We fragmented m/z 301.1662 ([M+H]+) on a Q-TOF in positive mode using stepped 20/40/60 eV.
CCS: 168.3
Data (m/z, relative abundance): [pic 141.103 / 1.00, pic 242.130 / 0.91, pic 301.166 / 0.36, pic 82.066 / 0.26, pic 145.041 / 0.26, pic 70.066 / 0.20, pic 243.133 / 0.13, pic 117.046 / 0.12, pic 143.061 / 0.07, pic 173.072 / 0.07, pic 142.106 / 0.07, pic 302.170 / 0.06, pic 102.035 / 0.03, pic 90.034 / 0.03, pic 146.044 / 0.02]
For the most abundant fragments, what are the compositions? 242.130 C14H16N3O+; 173.072 C10H9N2O+; 145.041 C8H5N2O+; 143.061 C9H7N2+; 141.103 C7H13N2O+; 117.046 C7H5N2+; 82.066 C5H8N+; 70.066 C4H8N+
Interpret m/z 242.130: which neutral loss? C2H5NO
Any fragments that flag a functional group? 70.066 = pyrrolinium (proline/pyrrolidine immonium)
Neutral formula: C16H20N4O2
Identify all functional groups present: amide, tertiary amine, nitrile, benzene ring, pyrrolidine
Give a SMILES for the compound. CNC(=O)C1CCCN1CCC(=O)Nc1ccccc1C#N
